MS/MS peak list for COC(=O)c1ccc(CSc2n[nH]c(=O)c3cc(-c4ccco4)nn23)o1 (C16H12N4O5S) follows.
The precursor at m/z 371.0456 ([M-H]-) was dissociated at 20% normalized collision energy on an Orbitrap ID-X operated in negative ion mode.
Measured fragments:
>30%: 158.0351 / 232.0050 | 5-30%: 177.0118 / 247.0285 [C10H7N4O2S-] | <5%: 41.9980 [CNO-] / 147.9980 / 315.0434
